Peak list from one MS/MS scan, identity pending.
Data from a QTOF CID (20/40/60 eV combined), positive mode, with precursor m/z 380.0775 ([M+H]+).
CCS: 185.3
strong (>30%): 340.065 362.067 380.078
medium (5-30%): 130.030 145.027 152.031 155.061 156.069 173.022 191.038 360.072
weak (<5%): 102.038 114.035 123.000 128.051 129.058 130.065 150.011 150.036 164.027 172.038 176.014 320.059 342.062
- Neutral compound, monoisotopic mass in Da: 379.0699
- Write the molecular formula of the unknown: C18H13ClF3N3O
- Identify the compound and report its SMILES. c1(C(F)(F)F)ccccc1C(=O)Nc1cc(C)n(-c2ccc(Cl)cc2)n1
